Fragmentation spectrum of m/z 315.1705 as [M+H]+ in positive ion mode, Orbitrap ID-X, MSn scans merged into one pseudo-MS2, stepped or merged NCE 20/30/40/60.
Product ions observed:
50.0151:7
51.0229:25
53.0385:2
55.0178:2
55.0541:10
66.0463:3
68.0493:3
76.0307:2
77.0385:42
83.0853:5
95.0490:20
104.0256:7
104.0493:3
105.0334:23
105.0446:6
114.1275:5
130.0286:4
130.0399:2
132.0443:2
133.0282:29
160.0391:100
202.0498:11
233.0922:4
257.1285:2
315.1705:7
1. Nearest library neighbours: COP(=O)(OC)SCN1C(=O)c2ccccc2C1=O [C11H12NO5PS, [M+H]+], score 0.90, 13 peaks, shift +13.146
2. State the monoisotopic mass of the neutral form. 314.1630
3. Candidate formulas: C18H22N2O3 (+0.6 ppm), C11H22N8OS (-1.6 ppm), C12H28Cl2N4O (-2.5 ppm), C15H29ClF2S (-4.6 ppm); 18 CHNOPSFCl formulas within 5 ppm
4. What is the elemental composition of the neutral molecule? C18H22N2O3
5. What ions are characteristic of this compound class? 105.0334 = benzoyl, 77.0385 = phenyl
6. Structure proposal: CN(C(=O)CCN1C(=O)c2ccccc2C1=O)C1CCCCC1
7. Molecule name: N-cyclohexyl-3-(1,3-dioxo-1,3-dihydro-2H-isoindol-2-yl)-N-methylpropanamide
